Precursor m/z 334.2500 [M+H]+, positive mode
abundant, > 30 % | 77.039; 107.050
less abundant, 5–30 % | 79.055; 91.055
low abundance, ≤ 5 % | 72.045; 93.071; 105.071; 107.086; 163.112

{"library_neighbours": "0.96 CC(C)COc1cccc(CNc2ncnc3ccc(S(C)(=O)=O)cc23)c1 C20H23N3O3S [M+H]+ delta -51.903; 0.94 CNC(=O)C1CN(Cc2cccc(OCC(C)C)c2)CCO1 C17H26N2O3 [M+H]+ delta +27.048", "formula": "C19H31N3O2", "fragments": "107.050 C7H7O+; 93.071 C7H9+; 91.055 C7H7+; 79.055 C6H7+; 77.039 C6H5+", "groups": "tertiary amine; urea; benzene ring; piperidine", "smiles": "CC(C)COc1cccc(CN2CCCC(NC(=O)N(C)C)C2)c1", "instrument": "Bruker timsTOF Pro 2", "collision_energy": "60 eV", "ccs": "194.9"}
